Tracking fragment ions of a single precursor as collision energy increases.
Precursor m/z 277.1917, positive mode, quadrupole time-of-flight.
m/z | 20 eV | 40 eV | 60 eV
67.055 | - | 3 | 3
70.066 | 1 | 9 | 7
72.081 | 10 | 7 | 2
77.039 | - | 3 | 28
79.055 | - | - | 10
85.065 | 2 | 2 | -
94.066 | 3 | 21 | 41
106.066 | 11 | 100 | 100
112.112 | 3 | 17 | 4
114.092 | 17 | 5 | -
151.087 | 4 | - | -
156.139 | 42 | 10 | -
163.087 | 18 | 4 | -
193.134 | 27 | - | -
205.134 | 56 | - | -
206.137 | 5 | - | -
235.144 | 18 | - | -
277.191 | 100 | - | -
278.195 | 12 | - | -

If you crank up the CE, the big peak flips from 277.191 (C16H25N2O2+) to 106.066 (C7H8N+).
Adduct: [M+H]+
Fragments: 235.144 C13H19N2O2+; 205.134 C12H17N2O+; 193.134 C11H17N2O+; 163.087 C9H11N2O+; 156.139 C9H18NO+; 114.092 C6H12NO+; 112.112 C7H14N+; 106.066 C7H8N+
Formula: C16H24N2O2
Name: 2-[(oxan-4-yl)(propan-2-yl)amino]-N-phenylacetamide
Smiles: CC(C)N(CC(=O)Nc1ccccc1)C1CCOCC1
